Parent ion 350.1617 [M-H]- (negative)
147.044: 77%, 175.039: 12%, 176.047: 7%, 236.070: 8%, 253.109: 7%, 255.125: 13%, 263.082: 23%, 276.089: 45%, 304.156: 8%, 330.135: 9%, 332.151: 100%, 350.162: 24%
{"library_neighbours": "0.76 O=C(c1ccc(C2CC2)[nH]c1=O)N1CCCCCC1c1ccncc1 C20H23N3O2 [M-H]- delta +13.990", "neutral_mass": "351.1695", "formula": "C19H21N5O2", "smiles": "Cn1ncc2c(O)c(C(=O)N3CCCCCC3c3ccncc3)cnc21", "instrument": "Bruker timsTOF Pro 2", "collision_energy": "40 eV", "ccs": "185.2"}
